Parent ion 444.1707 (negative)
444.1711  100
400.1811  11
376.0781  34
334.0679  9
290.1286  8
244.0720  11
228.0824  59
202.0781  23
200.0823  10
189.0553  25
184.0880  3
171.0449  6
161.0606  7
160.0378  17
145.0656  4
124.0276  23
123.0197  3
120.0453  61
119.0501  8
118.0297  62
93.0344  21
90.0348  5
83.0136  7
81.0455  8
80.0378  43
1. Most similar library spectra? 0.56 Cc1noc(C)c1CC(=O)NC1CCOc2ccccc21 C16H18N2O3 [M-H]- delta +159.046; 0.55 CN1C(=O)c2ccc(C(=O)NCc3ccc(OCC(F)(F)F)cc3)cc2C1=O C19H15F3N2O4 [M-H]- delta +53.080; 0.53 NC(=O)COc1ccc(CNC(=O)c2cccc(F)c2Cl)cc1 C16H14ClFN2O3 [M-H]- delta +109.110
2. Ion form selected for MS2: [M-H]-
3. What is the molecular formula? C26H24FN3O3
4. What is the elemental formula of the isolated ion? C26H23FN3O3-
5. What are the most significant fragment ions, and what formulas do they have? 400.1811 C25H23FN3O-; 290.1286 C18H16N3O-; 244.0720 C12H10N3O3-; 202.0781 C11H9FN3-; 200.0823 C11H10N3O-; 124.0276 C5H4N2O2-; 93.0344 C6H5O-; 80.0378 C4H4N2-
6. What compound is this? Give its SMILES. O=C(O)c1cnc(CN(Cc2ccc(F)cc2)Cc2ccc(OCc3ccccc3)cc2)[nH]1
7. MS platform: Orbitrap ID-X, MSn scans merged into one pseudo-MS2
8. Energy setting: stepped or merged NCE 20/30/40/60
